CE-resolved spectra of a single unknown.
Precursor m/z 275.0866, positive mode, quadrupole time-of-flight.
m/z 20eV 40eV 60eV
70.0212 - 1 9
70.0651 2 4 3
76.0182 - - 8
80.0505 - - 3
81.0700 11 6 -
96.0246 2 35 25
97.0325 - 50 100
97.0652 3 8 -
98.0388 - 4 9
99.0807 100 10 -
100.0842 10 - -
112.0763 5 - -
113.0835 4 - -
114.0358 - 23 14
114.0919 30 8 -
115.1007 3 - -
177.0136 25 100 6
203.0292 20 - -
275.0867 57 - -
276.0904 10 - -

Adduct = [M+H]+
Formula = C11H15FN2O3S
Smiles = CC(NS(=O)(=O)c1cncc(F)c1)C1CCCO1
